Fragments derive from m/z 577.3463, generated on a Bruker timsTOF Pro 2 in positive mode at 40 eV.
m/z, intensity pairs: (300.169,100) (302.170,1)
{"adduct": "[2M+Na]+", "formula": "C15H23N3O2"}
